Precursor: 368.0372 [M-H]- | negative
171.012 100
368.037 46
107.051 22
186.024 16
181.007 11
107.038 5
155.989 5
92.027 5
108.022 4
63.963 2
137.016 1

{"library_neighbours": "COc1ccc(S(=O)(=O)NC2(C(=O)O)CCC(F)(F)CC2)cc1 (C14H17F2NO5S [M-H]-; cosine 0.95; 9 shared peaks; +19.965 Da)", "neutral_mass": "369.0438", "candidate_formulas": "C16H16ClNO5S (+1.9 ppm), C22H8FNO4 (+2.0 ppm), C20H13F2NS2 (-3.4 ppm), C13H15Cl2F2N3O3 (-3.7 ppm); 150 CHNOPSFCl formulas within 10 ppm", "formula": "C16H16ClNO5S", "name": "3-(4-chlorophenyl)-2-(4-methoxybenzenesulfonamido)propanoic acid", "smiles": "COc1ccc(S(=O)(=O)NC(Cc2ccc(Cl)cc2)C(=O)O)cc1", "instrument": "Bruker timsTOF Pro 2", "collision_energy": "stepped 20/40/60 eV", "ccs": "185.6"}
